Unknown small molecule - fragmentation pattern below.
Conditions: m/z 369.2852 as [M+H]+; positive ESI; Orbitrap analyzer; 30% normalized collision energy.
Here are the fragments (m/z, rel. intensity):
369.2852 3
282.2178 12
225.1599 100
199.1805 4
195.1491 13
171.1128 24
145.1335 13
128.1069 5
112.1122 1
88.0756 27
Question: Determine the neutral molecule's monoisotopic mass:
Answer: 368.2787
Question: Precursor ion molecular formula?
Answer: C19H37N4O3+
Question: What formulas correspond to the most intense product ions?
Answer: 282.2178 C15H28N3O2+; 225.1599 C12H21N2O2+; 199.1805 C11H23N2O+; 195.1491 C11H19N2O+; 171.1128 C8H15N2O2+; 145.1335 C7H17N2O+; 128.1069 C7H14NO+; 88.0756 C4H10NO+
Question: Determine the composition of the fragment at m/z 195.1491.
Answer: C11H19N2O+
Question: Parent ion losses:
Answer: C4H9NO (morpholine) to 282.2178
Question: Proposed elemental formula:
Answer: C19H36N4O3
Question: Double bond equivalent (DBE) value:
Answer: 4
Question: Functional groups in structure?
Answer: tertiary amine; urea; morpholine
Question: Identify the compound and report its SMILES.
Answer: CC(CNC(=O)NCC1(N2CCOCC2)CCCCC1)N1CCOCC1
